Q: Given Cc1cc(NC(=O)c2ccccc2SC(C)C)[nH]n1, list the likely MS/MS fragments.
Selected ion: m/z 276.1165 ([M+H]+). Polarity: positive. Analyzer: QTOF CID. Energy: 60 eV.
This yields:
+++ (>30%)	109.0110	128.0627
++ (5-30%)	91.0543	108.0033	115.0548	117.0702	127.0548	137.0060	161.0431
+ (<5%)	77.0388	134.0191	135.0263
CCS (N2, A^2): 162.3
